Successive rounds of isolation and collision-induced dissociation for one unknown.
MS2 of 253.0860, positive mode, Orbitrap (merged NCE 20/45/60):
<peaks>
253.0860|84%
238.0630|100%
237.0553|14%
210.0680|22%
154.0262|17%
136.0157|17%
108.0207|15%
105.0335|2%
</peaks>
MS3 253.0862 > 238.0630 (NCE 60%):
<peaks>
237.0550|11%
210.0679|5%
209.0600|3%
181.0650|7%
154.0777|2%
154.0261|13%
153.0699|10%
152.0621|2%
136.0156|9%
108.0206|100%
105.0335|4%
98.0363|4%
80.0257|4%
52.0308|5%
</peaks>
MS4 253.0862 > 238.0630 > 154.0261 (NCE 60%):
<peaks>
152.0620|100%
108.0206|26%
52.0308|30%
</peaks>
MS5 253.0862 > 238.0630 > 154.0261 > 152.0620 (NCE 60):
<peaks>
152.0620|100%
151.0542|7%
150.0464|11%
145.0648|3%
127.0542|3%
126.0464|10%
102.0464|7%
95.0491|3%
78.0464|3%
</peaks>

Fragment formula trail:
C16H13O3+ -(CH3)-> C15H10O3+
Ion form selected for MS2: [M+H]+
Proposed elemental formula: C16H12O3
Class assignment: O-methylated flavonoids
Connectivity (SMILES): COc1cccc2oc(-c3ccccc3)cc(=O)c12
Compound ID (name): 5-Methoxyflavone
